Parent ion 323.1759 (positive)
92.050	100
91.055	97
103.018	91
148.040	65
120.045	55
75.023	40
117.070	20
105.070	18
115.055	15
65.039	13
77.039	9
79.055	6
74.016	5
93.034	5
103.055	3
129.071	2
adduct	[M+H]+
neutral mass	322.1681
candidate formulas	C15H25F3N2S (-1.3 ppm), C20H22N2O2 (+1.5 ppm), C12H27ClN6S (-6.3 ppm), C15H28FO4P (-7.1 ppm), C18H21F3N2 (+9.1 ppm); 28 CHNOPSFCl formulas within 10 ppm
formula	C20H22N2O2
fragments	103.018 C7H3O+, 92.050 C6H6N+, 91.055 C7H7+
rdbe	11
smiles	CC1(c2ccccc2)CCCN(C(=O)c2cccc(C(N)=O)c2)C1
instrument	Bruker timsTOF Pro 2
collision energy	60 eV
ccs	176.9
